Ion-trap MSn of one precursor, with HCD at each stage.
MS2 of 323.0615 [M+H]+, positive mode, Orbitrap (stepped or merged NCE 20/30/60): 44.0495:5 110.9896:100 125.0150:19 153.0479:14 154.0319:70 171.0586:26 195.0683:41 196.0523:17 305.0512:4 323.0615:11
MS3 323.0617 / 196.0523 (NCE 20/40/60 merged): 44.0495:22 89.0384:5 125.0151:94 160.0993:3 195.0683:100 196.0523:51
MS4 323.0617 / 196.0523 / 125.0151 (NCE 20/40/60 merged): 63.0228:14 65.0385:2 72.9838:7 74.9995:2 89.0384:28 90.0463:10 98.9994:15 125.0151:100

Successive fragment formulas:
C15H16ClN2O2S+, minus C5H5NOS gives C10H11ClNO+, minus C3H5NO gives C7H6Cl+
1. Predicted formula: C15H15ClN2O2S
2. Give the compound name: N-(2-{[(4-chlorophenyl)acetyl]amino}ethyl)thiophene-2-carboxamide
3. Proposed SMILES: O=C(Cc1ccc(Cl)cc1)NCCNC(=O)c1cccs1
